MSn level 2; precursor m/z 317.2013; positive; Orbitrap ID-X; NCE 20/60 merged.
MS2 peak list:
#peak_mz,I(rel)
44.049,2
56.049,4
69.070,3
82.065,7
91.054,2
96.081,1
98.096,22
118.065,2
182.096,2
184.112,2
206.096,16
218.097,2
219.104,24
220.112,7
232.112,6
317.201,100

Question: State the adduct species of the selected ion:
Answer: [M+H]+
Question: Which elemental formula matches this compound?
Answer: C22H24N2
Question: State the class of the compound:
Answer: Organoheterocyclic compounds > Quinolines and derivatives > Phenylquinolines
Question: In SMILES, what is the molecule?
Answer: c1ccc(-c2cc(CCC3CCNCC3)c3ccccc3n2)cc1
Question: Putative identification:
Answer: Pipequaline
